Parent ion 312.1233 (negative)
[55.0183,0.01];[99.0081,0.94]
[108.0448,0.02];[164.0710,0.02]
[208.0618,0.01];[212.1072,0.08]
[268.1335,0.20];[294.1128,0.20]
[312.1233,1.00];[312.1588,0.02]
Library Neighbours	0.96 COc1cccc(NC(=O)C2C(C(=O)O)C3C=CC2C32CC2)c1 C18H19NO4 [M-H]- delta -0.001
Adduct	[M-H]-
Neutral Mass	313.1314
Candidate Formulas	C11H16FN7O3 (+2.3 ppm), C18H19NO4 (-2.7 ppm), C9H21FN5O4P (-3.0 ppm), C11H19N7O2S (-4.8 ppm); 19 CHNOPSFCl formulas within 5 ppm
Formula	C18H19NO4
Neutral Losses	H2O (water) to 294.1128, CO2 (carbon dioxide) to 268.1335
Smiles	O=C(O)CCC(=O)Nc1cccc(OCCc2ccccc2)c1
Instrument	Orbitrap ID-X
Collision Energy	NCE 20
